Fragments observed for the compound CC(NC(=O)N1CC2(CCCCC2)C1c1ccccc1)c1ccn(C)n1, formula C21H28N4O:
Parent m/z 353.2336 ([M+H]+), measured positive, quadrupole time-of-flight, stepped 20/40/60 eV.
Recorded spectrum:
strong (>30%): 152.0826 [C7H10N3O+] 109.0766 [C6H9N2+]
medium (5-30%): 181.1092 [C8H13N4O+]
weak (<5%): 353.2345 [C21H29N4O+] 245.1657 [C15H21N2O+]
Collision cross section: 186.9
